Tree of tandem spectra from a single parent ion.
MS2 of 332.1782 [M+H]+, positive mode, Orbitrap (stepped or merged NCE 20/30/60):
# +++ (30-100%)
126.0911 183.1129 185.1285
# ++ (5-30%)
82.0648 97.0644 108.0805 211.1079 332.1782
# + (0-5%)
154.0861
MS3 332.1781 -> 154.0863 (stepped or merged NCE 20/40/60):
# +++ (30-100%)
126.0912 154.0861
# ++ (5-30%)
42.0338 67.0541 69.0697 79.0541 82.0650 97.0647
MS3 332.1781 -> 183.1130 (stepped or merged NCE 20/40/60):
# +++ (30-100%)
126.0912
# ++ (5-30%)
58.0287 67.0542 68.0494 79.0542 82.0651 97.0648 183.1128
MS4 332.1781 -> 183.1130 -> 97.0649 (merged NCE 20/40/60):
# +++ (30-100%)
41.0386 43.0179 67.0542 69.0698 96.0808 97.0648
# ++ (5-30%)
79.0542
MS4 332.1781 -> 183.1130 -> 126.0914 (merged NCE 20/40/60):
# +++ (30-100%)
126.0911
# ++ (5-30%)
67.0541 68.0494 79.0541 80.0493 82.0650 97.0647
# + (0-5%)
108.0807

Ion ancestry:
C15H24F2N3O3+ -(C7H12F2N2O)-> C8H12NO2+
C15H24F2N3O3+ -(C6H9F2NO)-> C9H15N2O2+ -(C3H6N2O)-> C6H9O+
C15H24F2N3O3+ -(C6H9F2NO)-> C9H15N2O2+ -(C2H3NO)-> C7H12NO+
Suggest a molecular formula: C15H23F2N3O3
In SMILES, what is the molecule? CNC(=O)C12CCOCC1CN(C(=O)NC1CCC(F)(F)C1)C2
